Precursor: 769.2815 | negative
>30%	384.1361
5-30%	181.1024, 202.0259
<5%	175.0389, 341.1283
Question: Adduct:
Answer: [2M-H]-
Question: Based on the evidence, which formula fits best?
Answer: C23H19N3O3
Question: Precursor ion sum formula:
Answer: C46H37N6O6-
Question: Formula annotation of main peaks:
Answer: 384.1361 C23H18N3O3-; 202.0259 C9H4N3O3-; 181.1024 C14H13-
Question: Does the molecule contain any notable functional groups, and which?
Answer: amide; benzene ring
Question: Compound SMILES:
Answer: c1cc(NC(=O)C(C)(c2ccccc2)c2ccccc2)cc(-c2noc(=O)[nH]2)c1
Question: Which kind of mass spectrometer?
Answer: Bruker timsTOF Pro 2
Question: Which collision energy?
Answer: stepped 20/40/60 eV
Question: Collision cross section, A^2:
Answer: 276.0
